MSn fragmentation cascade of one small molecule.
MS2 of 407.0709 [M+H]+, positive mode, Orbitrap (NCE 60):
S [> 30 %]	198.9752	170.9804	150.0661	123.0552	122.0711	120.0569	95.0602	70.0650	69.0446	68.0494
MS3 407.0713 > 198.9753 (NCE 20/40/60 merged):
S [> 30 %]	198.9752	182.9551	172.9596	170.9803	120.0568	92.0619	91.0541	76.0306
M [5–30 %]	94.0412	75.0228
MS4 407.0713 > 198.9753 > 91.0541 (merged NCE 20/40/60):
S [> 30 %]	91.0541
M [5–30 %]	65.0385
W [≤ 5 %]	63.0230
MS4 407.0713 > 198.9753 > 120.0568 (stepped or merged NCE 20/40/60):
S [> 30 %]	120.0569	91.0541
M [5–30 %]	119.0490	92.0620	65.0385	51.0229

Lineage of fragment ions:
C17H20BrN4O3+ -(C9H12N4O2)-> C8H8BrO+ -(CHBrO)-> C7H7+
C17H20BrN4O3+ -(C9H12N4O2)-> C8H8BrO+ -(Br)-> C8H8O+
FORMULA: C17H19BrN4O3
SMILES: CC(Oc1ccc(Br)cc1)C(=O)Nc1cnn(CC(=O)NC2CC2)c1
